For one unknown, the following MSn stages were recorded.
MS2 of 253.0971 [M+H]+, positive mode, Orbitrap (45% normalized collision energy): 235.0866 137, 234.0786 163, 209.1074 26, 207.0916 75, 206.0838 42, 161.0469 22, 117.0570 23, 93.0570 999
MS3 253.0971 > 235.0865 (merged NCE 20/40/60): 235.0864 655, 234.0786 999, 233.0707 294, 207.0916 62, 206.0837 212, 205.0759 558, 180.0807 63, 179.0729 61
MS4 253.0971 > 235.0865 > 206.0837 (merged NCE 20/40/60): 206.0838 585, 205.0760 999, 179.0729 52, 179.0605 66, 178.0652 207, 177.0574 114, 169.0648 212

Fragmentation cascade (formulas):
C15H13N2O2+ -(H2O)-> C15H11N2O+ -(CHO)-> C14H10N2+
Formula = C15H12N2O2
Name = 1-[(pyridin-4-yl)methyl]-1H-indole-2-carboxylic acid
Smiles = O=C(O)c1cc2ccccc2n1Cc1ccncc1
